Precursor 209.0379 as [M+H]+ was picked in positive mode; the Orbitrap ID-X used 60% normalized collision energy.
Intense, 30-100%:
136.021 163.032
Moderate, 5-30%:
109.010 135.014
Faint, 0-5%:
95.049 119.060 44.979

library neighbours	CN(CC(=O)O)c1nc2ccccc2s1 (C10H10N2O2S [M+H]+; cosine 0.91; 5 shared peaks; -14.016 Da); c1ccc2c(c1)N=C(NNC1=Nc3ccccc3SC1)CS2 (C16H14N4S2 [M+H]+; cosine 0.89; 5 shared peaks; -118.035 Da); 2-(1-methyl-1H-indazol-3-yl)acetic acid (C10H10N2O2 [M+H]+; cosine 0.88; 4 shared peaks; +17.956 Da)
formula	C9H8N2O2S
fragments	163.032 C8H7N2S+, 136.021 C7H6NS+, 135.014 C7H5NS+
smiles	O=C(O)CNc1nc2ccccc2s1
